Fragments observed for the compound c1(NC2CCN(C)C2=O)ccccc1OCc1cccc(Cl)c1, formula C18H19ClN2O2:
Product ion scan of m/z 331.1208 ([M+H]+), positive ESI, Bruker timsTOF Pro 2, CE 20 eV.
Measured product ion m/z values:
m_z = [125.0162, 206.1058, 233.0607, 260.0841, 300.0795, 331.1217]
h = [13, 53, 13, 100, 5, 35]
ion = ["C7H6Cl+", "C11H14N2O2+", "C16H9O2+", "C15H15ClNO+", "C17H15ClNO2+", "C18H20ClN2O2+"]
Ion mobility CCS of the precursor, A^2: 173.1
